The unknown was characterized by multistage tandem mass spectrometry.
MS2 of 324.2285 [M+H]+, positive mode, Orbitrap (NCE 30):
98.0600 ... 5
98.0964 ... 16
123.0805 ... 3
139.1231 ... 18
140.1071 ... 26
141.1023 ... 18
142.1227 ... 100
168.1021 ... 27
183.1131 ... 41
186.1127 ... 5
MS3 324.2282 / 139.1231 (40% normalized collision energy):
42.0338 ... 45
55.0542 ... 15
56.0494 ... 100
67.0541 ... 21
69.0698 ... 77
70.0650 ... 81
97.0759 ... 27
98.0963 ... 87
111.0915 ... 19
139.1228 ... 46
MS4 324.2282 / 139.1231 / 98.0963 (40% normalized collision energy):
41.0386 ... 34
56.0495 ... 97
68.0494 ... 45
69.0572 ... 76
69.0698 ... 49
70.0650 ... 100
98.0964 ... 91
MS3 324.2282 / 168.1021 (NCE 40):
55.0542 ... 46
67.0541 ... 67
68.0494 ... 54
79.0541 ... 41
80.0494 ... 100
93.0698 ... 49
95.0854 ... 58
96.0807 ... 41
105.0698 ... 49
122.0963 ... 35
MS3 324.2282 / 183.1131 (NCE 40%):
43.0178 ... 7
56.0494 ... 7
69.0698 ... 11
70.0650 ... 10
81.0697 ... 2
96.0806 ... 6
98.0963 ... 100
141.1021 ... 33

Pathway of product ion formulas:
C17H30N3O3+, minus C9H15NO3 gives C8H15N2+, minus C2H3N gives C6H12N+
C17H30N3O3+, minus C8H16N2O gives C9H14NO2+
C17H30N3O3+, minus C8H15NO gives C9H15N2O2+
Q: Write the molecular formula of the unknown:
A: C17H29N3O3
Q: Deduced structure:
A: CC(=O)N1CCC(NC(=O)N2CCC(C3CCOC3)C2)C(C)C1
